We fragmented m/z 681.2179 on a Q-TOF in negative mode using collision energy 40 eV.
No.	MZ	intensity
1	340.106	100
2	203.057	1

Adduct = [2M-H]-
Formula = C16H15N5O4
Smiles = Cc1cc([N+](=O)[O-])ccc1C(=O)NCCc1nnc(-c2ccco2)[nH]1
